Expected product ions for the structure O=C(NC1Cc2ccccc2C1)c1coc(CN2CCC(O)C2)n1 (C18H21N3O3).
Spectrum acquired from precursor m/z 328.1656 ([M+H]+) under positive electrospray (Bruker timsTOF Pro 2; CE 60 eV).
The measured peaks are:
70.0655 5 C4H8N+
82.0655 17 C5H8N+
100.0764 100 C5H10NO+
115.0553 3 C9H7+
117.0715 2 C9H9+
Collision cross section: 181.6
